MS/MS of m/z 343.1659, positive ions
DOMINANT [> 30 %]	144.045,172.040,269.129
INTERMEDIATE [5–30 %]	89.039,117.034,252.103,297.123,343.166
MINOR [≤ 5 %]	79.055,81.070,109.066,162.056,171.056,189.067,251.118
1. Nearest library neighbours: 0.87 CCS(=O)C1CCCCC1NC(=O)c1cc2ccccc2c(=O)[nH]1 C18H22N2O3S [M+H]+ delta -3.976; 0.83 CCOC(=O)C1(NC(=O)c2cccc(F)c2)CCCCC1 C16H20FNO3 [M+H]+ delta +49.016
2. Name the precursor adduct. [M+H]+
3. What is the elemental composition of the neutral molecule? C19H22N2O4
4. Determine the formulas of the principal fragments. 269.129 C16H17N2O2+; 252.103 C16H14NO2+; 172.040 C10H6NO2+; 144.045 C9H6NO+; 89.039 C7H5+
5. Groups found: ester, amide, benzene ring, pyridine
6. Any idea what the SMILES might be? CCOC(=O)C1(NC(=O)c2cc3ccccc3c(=O)[nH]2)CCCCC1
7. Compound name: ethyl 1-(1-oxo-1,2-dihydroisoquinoline-3-amido)cyclohexane-1-carboxylate
8. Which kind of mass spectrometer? Bruker timsTOF Pro 2
9. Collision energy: stepped 20/40/60 eV
10. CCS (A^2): 181.7
